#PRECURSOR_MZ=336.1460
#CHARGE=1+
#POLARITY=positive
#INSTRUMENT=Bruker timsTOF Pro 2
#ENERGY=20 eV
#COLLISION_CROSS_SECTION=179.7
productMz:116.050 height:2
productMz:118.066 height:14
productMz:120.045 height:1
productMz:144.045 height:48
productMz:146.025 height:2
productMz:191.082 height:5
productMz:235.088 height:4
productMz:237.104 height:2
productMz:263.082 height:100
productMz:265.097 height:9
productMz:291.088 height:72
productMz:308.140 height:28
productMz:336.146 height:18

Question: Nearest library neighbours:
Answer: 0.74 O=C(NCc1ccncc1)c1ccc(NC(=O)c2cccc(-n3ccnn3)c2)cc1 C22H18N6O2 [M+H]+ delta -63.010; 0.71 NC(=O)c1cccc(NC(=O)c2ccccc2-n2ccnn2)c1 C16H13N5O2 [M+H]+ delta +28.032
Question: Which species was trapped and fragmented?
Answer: [M+H]+
Question: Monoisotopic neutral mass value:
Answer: 335.1382
Question: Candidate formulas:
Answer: C18H17N5O2 (+1.5 ppm), C10H18F5N5O2 (+2.0 ppm), C15H27ClNO3P (-8.9 ppm); 48 CHNOPSFCl formulas within 10 ppm
Question: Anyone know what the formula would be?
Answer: C18H17N5O2
Question: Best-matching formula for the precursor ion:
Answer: C18H18N5O2+
Question: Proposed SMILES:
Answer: CCNC(=O)c1cccc(NC(=O)c2ccc(-n3ccnn3)cc2)c1
Question: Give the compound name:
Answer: N-[3-(ethylcarbamoyl)phenyl]-4-(1H-1,2,3-triazol-1-yl)benzamide
